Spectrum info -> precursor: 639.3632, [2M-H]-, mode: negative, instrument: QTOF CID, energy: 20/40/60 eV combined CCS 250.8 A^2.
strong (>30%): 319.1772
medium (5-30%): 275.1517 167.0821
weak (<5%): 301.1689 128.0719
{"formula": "C16H24N4O3", "smiles": "CC1Cc2c(C(=O)NC3(C(=O)NC)CCCC3)n[nH]c2C(C)O1"}
